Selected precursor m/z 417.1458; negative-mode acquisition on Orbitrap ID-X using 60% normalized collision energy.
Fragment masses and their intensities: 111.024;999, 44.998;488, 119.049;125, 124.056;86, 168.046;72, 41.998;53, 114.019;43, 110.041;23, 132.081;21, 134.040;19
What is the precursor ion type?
[M+HCOO]-
Formulas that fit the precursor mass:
C20H21FN2O4 (-2.5 ppm), C19H24F3O2P (+2.7 ppm), C18H20F4N2O2 (+4.0 ppm); 48 CHNOPSFCl formulas within 5 ppm
Formula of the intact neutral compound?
C20H21FN2O4
Q: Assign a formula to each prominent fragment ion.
124.056 C7H7FN-; 119.049 C8H7O-; 41.998 CNO-
SMILES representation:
O=C(COc1ccc(F)cc1)NCC(=O)N1CCOC(c2ccccc2)C1
